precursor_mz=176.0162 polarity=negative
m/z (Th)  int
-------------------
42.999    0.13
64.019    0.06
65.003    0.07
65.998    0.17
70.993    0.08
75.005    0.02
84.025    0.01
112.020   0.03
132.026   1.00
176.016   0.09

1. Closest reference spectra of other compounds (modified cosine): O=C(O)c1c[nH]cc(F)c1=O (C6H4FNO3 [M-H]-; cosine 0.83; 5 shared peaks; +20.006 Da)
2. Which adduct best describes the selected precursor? [M-H]-
3. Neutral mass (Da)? 177.0237
4. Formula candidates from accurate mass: C6H5F2NO3 (-1.5 ppm), C9H4FNO2 (+4.9 ppm)
5. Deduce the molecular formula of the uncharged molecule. C6H5F2NO3
6. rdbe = 4
7. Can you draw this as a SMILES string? Cc1noc(C(F)F)c1C(=O)O
8. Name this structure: 5-(difluoromethyl)-3-methyl-1,2-oxazole-4-carboxylic acid
9. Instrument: Orbitrap ID-X
10. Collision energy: merged NCE 15/20/60
